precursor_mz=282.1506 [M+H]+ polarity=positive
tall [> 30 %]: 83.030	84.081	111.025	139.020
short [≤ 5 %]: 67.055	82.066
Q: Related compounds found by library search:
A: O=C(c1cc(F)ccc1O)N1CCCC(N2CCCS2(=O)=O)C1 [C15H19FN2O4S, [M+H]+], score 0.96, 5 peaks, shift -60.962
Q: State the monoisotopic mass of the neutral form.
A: 281.1427
Q: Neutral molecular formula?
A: C15H20FNO3
Q: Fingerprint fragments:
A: 84.081 = tetrahydropyridinium (piperidine type)
Q: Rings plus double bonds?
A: 6
Q: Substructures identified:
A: amide; phenol; benzene ring; piperidine; aryl fluoride
Q: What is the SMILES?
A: C(CC)OC1CCCN(C(=O)c2cc(F)ccc2O)C1
Q: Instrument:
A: Bruker timsTOF Pro 2
Q: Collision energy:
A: 60 eV
Q: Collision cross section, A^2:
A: 161.7
